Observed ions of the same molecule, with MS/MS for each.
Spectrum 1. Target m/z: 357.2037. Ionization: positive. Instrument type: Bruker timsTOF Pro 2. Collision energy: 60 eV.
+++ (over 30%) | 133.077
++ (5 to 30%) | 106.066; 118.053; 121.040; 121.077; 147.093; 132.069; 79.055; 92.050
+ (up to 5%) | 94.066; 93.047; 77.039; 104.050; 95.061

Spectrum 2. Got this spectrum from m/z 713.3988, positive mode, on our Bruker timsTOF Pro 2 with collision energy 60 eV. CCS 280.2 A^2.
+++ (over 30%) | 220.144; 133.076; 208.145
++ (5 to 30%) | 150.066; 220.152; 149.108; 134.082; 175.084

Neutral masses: 356.1964 from 357.2037 as [M+H]+, 356.1958 from 713.3988 as [2M+H]+.
Q: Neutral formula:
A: C18H24N6O2
Q: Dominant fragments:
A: from the [M+H]+ precursor, 133.077 C8H9N2+, 121.077 C7H9N2+, 121.040 C6H5N2O+, 118.053 C7H6N2+, 106.066 C7H8N+
Q: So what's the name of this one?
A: N-{[(2S,3R)-1-ethyl-2-(1-methyl-1H-pyrazol-4-yl)-6-oxopiperidin-3-yl]methyl}-6-methylpyridazine-3-carboxamide
Q: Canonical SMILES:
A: C(NC(=O)c1ccc(C)nn1)C1CCC(=O)N(CC)C1c1cnn(C)c1
